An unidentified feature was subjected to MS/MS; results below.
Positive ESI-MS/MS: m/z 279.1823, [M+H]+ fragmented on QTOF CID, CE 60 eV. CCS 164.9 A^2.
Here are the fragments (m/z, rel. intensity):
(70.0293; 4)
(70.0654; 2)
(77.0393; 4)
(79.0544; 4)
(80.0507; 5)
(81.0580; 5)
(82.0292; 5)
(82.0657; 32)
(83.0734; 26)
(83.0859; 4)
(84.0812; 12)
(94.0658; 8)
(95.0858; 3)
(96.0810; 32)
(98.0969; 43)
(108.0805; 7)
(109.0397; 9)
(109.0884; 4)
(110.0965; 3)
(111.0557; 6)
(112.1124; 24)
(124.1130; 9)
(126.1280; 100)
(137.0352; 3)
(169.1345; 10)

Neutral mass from [M+H]+: 279.1823 - 1.0073 = 278.1750 Da.
Mass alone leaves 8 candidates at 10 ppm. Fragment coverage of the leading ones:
C11H23FN4O3 -1.4 ppm, 89%
C14H22N4O2 +2.7 ppm, 100%
C12H27N2O3P -3.3 ppm, 86%
C9H23ClN8 +5.8 ppm, 86%
C11H26N4O2S -9.4 ppm, 86%
On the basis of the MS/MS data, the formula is C14H22N4O2 (+2.7 ppm; 6 rings and double bonds).
Fragment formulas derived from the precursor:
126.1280 C8H16N+, loss of C6H7N3O2
112.1124 C7H14N+, loss of C7H9N3O2
98.0969 C6H12N+, loss of C8H11N3O2
96.0810 C6H10N+, loss of C8H13N3O2
84.0812 C5H10N+, loss of C9H13N3O2; tetrahydropyridinium (piperidine type)
83.0734 C5H9N+, loss of C9H14N3O2
82.0657 C5H8N+, loss of C9H15N3O2
Final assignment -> N-[(1,4-dimethylpiperidin-4-yl)methyl]-6-methoxypyrimidine-4-carboxamide, C14H22N4O2, N(CC1(C)CCN(C)CC1)C(=O)c1cc(OC)ncn1
